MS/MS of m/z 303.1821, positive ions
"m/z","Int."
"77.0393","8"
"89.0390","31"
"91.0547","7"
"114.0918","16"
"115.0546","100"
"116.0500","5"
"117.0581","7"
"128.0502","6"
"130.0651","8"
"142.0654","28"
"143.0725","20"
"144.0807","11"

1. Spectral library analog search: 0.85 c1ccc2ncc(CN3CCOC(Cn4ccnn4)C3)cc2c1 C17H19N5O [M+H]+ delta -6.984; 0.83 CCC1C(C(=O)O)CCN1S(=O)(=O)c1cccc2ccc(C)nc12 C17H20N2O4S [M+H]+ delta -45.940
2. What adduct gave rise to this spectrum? [M+H]+
3. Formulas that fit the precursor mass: C11H25F3N4S (-1.3 ppm), C16H22N4O2 (+1.8 ppm), C10H24F2N4O4 (-5.8 ppm), C9H19FN10O (+6.9 ppm), C14H21F3N4 (+9.9 ppm); 16 CHNOPSFCl formulas within 10 ppm
4. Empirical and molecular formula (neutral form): C16H22N4O2
5. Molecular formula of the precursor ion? C16H23N4O2+
6. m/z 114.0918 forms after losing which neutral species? C10H11N3O
7. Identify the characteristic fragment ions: 91.0547 = benzyl/tropylium, 77.0393 = phenyl
8. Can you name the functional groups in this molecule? methoxy; tertiary amine; benzene ring; morpholine
9. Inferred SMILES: n1nn(-c2cccc(COC)c2)cc1CN1CCOCC1C
10. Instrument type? Bruker timsTOF Pro 2
11. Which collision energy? 60 eV
12. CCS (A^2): 180.4
